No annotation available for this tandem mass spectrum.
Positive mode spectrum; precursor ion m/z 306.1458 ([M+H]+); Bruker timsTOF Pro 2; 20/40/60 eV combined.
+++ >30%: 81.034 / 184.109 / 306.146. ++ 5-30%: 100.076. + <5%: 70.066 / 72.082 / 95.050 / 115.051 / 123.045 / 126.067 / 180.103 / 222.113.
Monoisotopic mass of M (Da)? 305.1376
Precursor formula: C15H20N3O4+
Main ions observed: 184.109 C8H14N3O2+, 100.076 C5H10NO+, 81.034 C5H5O+
Fragment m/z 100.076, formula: C5H10NO+
Loss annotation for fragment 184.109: C7H6O2
Hallmark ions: 100.076 = methylene-morpholinium
Which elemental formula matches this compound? C15H19N3O4
What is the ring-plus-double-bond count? 8
Functional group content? amide; morpholine; furan
SMILES: Cc1noc(C2CN(C(=O)CCc3ccco3)CC(C)O2)n1
